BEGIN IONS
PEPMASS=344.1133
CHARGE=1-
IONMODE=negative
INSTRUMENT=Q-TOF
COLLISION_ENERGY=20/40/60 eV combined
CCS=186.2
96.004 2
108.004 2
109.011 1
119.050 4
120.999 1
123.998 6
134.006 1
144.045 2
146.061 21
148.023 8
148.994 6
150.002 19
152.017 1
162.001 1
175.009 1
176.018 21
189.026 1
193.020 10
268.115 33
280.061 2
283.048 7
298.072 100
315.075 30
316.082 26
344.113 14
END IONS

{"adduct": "[M-H]-", "precursor_ion": "C19H19FNO2S-", "neutral_losses": "C2H4 (ethylene) to 316.082", "formula": "C19H20FNO2S", "rdbe": "10", "groups": "amide, benzene ring, aryl fluoride", "smiles": "CCS(=O)c1ccccc1C(=O)NC1CC(c2ccc(F)cc2)C1"}
